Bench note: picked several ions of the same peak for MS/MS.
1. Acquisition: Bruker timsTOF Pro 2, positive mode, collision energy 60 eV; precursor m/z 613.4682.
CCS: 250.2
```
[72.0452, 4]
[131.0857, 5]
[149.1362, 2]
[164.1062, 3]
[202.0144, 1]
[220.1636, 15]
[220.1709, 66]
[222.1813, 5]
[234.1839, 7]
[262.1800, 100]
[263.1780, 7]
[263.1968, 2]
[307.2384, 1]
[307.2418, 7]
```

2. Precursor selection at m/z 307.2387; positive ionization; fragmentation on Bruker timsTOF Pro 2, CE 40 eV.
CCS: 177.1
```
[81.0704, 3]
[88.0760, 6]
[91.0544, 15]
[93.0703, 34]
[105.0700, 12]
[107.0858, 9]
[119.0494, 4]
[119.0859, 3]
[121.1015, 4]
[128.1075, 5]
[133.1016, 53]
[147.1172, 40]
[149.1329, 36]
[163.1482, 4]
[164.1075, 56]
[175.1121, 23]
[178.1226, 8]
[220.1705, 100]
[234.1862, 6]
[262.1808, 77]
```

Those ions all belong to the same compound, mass 306.2305 from 613.4682 as [2M+H]+, 306.2314 from 307.2387 as [M+H]+.
Question: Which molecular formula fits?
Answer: C18H30N2O2
Question: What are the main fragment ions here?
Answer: from the [2M+H]+ precursor, 262.1800 C16H24NO2+, 234.1839 C15H24NO+, 220.1709 C14H22NO+, 131.0857 C10H11+, 72.0452 C3H6NO+
Question: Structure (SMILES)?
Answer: C12CC3CC(CC(=O)NCC)(C1)CC(CC(=O)NCC)(C3)C2
Question: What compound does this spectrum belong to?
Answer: N-ethyl-2-{3-[(ethylcarbamoyl)methyl]adamantan-1-yl}acetamide
